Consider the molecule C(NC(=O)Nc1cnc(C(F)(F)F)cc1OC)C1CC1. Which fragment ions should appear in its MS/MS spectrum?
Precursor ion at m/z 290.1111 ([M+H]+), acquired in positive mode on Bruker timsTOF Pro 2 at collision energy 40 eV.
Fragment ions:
```text
130.035, int 6
149.035, int 3
158.029, int 21
173.053, int 100
178.036, int 17
193.059, int 30
199.032, int 80
219.038, int 47
```
Collision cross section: 165.6
